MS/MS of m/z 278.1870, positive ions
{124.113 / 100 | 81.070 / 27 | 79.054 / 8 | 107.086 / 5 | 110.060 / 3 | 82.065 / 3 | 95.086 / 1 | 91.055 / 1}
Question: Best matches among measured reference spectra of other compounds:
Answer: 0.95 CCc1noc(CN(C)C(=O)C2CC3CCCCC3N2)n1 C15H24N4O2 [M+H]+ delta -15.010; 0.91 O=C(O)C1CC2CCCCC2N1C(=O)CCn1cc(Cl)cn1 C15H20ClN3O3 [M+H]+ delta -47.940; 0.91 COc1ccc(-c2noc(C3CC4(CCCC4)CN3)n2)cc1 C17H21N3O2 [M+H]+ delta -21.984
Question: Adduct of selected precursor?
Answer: [M+H]+
Question: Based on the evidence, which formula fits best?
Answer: C15H23N3O2
Question: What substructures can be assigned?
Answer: amide; secondary amine; pyrrolidine
Question: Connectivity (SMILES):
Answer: CCc1cc(CNC(=O)C2CC3CCCCC3N2)on1
Question: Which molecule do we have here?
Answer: N-[(3-ethyl-1,2-oxazol-5-yl)methyl]-octahydro-1H-indole-2-carboxamide
Question: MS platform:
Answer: Bruker timsTOF Pro 2
Question: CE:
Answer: 40 eV
Question: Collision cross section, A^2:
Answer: 170.5
